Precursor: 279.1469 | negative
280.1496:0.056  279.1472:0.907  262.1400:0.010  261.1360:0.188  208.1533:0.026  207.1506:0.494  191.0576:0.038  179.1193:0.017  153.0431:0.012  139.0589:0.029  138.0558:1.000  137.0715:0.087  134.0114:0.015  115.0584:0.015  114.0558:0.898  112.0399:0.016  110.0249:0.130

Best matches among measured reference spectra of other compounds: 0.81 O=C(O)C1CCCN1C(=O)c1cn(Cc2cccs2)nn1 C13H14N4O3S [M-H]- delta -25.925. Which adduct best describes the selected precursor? [M-H]-. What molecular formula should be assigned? C13H20N4O3. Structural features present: carboxylic acid, amide, pyrrolidine. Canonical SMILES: CC(C)CCn1cc(C(=O)N2CCCC2C(=O)O)nn1. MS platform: Bruker timsTOF Pro 2. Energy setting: 20/40/60 eV combined. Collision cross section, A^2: 167.1.
